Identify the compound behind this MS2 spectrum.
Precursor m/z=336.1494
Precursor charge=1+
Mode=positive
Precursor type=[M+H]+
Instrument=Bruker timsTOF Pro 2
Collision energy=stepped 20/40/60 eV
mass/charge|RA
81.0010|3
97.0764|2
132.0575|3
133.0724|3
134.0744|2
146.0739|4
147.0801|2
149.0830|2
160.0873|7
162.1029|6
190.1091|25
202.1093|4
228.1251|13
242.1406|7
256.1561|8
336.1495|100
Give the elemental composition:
C15H21N5O2S
Proposed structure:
Cc1cc(C)n(-c2ccc(NCC3(CS(C)(=O)=O)CC3)nn2)n1
